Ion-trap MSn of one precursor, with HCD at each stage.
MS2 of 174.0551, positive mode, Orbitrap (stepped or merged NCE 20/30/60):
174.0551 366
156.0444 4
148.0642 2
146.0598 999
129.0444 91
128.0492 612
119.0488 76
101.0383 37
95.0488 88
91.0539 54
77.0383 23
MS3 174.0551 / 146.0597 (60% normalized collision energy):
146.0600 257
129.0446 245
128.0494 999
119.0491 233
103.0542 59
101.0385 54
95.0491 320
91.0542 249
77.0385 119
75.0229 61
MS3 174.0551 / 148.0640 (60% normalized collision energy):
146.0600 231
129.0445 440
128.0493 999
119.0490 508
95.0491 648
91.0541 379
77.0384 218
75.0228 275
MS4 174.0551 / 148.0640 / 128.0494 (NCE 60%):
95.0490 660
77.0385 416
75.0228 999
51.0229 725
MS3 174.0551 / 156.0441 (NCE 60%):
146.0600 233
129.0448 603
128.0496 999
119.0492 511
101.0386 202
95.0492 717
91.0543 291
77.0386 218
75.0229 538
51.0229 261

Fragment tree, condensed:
C10H8NO2+, minus CO gives C9H8NO+
C10H8NO2+, minus H2O gives C10H6NO+
Q: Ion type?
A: [M+H]+
Q: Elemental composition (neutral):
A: C10H7NO2
Q: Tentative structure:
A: O=C(O)c1nccc2ccccc12
Q: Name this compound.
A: Isoquinoline-1-carboxylic acid
